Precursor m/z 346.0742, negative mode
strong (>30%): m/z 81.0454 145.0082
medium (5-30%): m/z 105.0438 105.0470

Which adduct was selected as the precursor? [M+Cl]-. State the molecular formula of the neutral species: C12H17N5O3S. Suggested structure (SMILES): COC1CC(c2ncc[nH]2)N(S(=O)(=O)c2cnn(C)c2)C1. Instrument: Bruker timsTOF Pro 2. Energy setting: 60 eV. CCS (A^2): 168.8.
